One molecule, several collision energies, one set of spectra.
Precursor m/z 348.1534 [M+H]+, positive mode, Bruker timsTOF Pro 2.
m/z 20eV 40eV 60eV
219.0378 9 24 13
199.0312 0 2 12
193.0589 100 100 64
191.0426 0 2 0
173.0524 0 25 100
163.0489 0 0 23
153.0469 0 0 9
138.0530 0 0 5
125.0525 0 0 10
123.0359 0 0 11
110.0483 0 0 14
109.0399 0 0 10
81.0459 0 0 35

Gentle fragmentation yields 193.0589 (C7H8F3N2O+) as the main ion, while stronger fragmentation makes 173.0524 (C7H7F2N2O+) the main ion.
Q: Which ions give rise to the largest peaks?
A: 219.0378 C8H6F3N2O2+, 199.0312 C8H5F2N2O2+, 193.0589 C7H8F3N2O+, 173.0524 C7H7F2N2O+, 163.0489 C6H6F3N2+, 109.0399 C5H5N2O+
Q: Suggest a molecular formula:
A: C15H20F3N3O3
Q: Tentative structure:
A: CC(NC(=O)Nc1cccn(CC(F)(F)F)c1=O)C1CCOCC1
